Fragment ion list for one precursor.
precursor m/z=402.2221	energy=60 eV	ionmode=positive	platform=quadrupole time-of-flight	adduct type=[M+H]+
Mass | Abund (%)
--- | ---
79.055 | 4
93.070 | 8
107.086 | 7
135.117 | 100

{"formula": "C22H31N3O2S", "smiles": "O=C(NCCc1cccs1)N1CCN(C(=O)C23CC4CC(CC(C4)C2)C3)CC1"}
